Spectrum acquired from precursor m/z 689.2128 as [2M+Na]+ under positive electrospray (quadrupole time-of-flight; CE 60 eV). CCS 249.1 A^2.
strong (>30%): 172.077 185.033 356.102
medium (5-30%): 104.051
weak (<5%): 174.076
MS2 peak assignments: 356.102 C19H15N3NaO3+, 185.033 C8H6N2NaO2+, 172.077 C11H10NO+. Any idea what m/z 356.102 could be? C19H15N3NaO3+. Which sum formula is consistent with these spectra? C19H15N3O3. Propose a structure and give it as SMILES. Cc1oc(-c2ccccc2)nc1Cn1c(-c2ccccc2)noc1=O.
